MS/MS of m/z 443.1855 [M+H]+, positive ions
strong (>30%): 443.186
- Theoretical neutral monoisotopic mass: 442.1787
- Possible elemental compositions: C17H30F3N4O2PS (+0.7 ppm), C21H26N6O3S (-1.1 ppm), C23H27ClF4N2 (-3.8 ppm), C14H31N6O6PS (+4.3 ppm); 101 CHNOPSFCl formulas within 5 ppm
- From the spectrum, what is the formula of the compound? C21H26N6O3S
- Which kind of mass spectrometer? Orbitrap ID-X
- Which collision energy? 20% (normalized)
